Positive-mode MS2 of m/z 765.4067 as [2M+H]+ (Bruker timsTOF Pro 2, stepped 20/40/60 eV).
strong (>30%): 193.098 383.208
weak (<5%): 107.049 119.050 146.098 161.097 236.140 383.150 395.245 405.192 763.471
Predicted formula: C21H26N4O3
Identify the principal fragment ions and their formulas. 383.208 C21H27N4O3+, 236.140 C12H18N3O2+, 193.098 C10H13N2O2+
Count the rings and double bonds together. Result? 11
Compound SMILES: Cc1ccc(N2CCN(C(=O)c3nn(C)c4c3CC(C)OC4C)CC2=O)cc1
Which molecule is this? rac-1-(4-methylphenyl)-4-[(5R,7S)-1,5,7-trimethyl-1H,4H,5H,7H-pyrano[3,4-c]pyrazole-3-carbonyl]piperazin-2-one
